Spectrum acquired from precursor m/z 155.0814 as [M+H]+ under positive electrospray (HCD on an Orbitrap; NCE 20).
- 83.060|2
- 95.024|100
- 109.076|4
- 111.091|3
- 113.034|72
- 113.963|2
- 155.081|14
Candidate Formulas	C7H10N2O2 (-0.7 ppm)
Formula	C7H10N2O2
Smiles	CC(C)n1nccc1C(=O)O
Name	1-isopropyl-1h-pyrazole-5-carboxylic acid
